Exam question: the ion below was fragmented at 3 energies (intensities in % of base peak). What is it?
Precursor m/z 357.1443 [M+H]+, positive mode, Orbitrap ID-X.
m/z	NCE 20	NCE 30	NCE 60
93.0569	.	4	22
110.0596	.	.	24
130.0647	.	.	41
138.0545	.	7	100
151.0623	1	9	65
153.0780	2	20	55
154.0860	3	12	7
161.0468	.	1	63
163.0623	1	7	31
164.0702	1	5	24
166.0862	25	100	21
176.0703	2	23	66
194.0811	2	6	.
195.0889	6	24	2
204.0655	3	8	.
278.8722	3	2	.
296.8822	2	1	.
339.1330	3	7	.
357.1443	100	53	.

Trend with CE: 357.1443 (C19H21N2O5+) dominant early, 138.0545 (C7H8NO2+) dominant late.
Formula: C19H20N2O5
Smiles: C1Cc2c(OCC(=O)Nc3ccc(OC)cc3OC)cccc2C(=O)N1
